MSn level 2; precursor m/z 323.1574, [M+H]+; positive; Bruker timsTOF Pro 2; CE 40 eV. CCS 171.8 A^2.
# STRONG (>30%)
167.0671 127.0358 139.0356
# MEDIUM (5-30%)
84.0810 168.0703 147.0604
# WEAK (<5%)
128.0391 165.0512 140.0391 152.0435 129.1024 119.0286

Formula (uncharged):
C17H20F2N2O2
Contained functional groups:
amide, lactam, benzene ring, aryl fluoride
Tentative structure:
O=C1NCCCCC1NC(=O)C1(c2ccc(F)cc2F)CCC1
